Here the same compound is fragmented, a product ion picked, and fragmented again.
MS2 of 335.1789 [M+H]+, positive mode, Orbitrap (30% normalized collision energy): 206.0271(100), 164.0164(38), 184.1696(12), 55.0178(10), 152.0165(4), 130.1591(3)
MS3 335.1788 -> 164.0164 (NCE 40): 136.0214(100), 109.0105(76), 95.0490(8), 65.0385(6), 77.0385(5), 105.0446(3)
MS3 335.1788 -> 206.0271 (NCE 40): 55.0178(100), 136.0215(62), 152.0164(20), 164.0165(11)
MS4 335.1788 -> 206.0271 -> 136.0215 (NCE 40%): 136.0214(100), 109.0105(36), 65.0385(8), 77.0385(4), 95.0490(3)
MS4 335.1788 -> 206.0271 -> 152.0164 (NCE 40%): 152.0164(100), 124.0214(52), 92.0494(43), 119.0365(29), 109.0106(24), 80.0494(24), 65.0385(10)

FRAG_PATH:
C18H27N2O2S+ -(C10H21NO)-> C8H6NOS+
C18H27N2O2S+ -(C8H19N)-> C10H8NO2S+ -(C3H2O2)-> C7H6NS+
C18H27N2O2S+ -(C8H19N)-> C10H8NO2S+ -(C3H2O)-> C7H6NOS+
formula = C18H26N2O2S
smiles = CCCCN(CCCC)C(=O)CCn1c(=O)sc2ccccc21
